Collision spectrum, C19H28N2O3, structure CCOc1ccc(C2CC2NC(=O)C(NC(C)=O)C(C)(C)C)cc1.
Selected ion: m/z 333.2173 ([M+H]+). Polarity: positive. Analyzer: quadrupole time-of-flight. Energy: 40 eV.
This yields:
| m/z (Th) | height [%] | annotation |
| :--- | :--- | :--- |
| 86.096 | 100 | C5H12N+ |
| 133.067 | 56 |  |
| 133.062 | 31 |  |
| 178.120 | 28 | C11H16NO+ |
| 128.105 | 27 | C7H14NO+ |
| 69.069 | 18 | C5H9+ |
| 105.071 | 8 | C8H9+ |
| 150.091 | 6 | C9H12NO+ |
| 161.094 | 5 | C11H13O+ |
| 118.026 | 5 |  |
| 108.056 | 4 | C7H8O+ |
| 79.053 | 4 | C6H7+ |
